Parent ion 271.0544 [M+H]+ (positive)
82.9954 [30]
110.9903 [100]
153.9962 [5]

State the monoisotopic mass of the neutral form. 270.0463
Q: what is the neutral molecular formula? C14H10N2O2S
What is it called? N2-(3-ethynylphenyl)thiophene-2,5-dicarboxamide
Which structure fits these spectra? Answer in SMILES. C#Cc1cccc(NC(=O)c2ccc(C(N)=O)s2)c1
Which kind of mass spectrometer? Bruker timsTOF Pro 2
Collision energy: 60 eV
CCS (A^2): 164.2
